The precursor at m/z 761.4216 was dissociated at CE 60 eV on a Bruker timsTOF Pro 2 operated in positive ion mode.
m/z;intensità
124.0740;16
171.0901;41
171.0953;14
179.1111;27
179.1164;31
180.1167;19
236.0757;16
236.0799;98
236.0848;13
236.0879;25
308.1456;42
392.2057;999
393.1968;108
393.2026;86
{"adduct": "[2M+Na]+", "formula": "C20H27N5O2", "precursor_ion": "C40H54N10NaO4+", "smiles": "O=C(NCc1cnn(Cc2ccccc2)c1)N1CCC(N2CCOCC2)C1", "name": "N-[(1-benzyl-1H-pyrazol-4-yl)methyl]-3-(morpholin-4-yl)pyrrolidine-1-carboxamide"}
